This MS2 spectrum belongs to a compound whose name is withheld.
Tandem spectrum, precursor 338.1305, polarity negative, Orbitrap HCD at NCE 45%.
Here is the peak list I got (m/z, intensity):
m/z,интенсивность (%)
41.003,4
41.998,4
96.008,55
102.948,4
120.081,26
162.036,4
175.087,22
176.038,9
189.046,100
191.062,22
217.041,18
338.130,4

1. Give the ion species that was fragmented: [M-H]-
2. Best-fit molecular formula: C19H18FN3O2
3. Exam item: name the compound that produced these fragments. N-(2,5-DIMETHYLPHENYL)-2-[3-(4-FLUOROPHENYL)-5-OXO-2,5-DIHYDRO-1H-PYRAZOL-1-YL]ACETAMIDE
4. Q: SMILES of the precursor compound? Cc1ccc(C)c(NC(=O)Cn2[nH]c(-c3ccc(F)cc3)cc2=O)c1
